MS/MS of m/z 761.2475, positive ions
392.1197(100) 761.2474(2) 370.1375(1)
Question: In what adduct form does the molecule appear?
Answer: [2M+Na]+
Question: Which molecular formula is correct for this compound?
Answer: C20H17F2N3O2
Question: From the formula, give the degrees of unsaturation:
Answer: 13
Question: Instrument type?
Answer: Bruker timsTOF Pro 2
Question: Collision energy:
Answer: stepped 20/40/60 eV
Question: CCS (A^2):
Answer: 279.4
